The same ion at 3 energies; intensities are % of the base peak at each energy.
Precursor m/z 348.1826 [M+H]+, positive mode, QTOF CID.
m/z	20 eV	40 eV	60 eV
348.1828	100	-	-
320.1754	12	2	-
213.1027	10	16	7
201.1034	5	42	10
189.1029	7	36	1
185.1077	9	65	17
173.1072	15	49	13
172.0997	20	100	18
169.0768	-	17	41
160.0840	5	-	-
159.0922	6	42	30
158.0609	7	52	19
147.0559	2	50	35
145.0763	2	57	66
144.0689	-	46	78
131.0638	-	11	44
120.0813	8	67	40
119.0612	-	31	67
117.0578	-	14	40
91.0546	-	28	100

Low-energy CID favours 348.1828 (C20H22N5O+), whereas high-energy CID favours 91.0546 (C7H7+).
What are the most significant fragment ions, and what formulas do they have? 189.1029 C11H13N2O+; 173.1072 C11H13N2+; 172.0997 C11H12N2+; 169.0768 C11H9N2+; 159.0922 C10H11N2+; 158.0609 C10H8NO+; 147.0559 C8H7N2O+; 145.0763 C9H9N2+. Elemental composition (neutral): C20H21N5O. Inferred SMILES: Cc1cccc(-n2cc(C(=O)Nc3ccccc3N3CCCC3)nn2)c1.
